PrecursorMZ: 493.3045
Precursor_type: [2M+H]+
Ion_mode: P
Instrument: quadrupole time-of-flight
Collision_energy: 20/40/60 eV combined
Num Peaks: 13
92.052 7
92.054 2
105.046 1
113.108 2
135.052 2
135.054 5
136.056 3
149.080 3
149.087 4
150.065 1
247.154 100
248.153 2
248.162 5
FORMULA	C13H18N4O
FRAGMENTS	247.154 C13H19N4O+, 135.054 C7H7N2O+
SMILES	CC(C)(C)Cc1nnc(NCc2cccnc2)o1
